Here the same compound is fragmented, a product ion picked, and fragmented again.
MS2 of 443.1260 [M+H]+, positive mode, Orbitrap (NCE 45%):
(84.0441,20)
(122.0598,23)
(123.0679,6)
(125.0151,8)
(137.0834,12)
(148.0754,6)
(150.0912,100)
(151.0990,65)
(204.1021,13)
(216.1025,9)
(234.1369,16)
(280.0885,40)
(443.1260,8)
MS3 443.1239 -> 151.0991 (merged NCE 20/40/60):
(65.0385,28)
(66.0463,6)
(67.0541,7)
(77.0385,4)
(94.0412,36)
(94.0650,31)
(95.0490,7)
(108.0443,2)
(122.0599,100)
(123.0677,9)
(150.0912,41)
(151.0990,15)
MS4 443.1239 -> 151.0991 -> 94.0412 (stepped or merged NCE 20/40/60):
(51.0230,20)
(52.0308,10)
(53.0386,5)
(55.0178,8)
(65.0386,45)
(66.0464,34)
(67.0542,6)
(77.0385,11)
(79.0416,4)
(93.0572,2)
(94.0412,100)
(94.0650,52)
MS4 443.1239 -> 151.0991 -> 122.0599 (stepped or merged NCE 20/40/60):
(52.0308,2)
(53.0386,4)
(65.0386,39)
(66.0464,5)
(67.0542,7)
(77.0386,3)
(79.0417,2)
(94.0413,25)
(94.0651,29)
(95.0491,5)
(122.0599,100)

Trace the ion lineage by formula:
C20H22F3N2O4S+ -(C11H9F3NO3S)-> C9H13NO+ -(C3H7N)-> C6H6O+
C20H22F3N2O4S+ -(C11H9F3NO3S)-> C9H13NO+ -(C2H5)-> C7H8NO+
Q: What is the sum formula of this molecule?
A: C20H21F3N2O4S
Q: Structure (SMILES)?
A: CCOc1ccc(N2CC(CNS(=O)(=O)c3ccccc3C(F)(F)F)CC2=O)cc1
